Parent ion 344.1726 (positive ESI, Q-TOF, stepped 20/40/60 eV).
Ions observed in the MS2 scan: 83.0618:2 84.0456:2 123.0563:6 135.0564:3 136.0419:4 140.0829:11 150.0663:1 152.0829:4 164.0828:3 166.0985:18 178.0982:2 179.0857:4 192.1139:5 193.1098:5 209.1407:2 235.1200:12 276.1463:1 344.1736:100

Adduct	[M+H]+
Formula	C17H21N5O3
Smiles	n1c(C)cc(OC)nc1N1CCN(C(=O)c2cc(C3CC3)on2)CC1
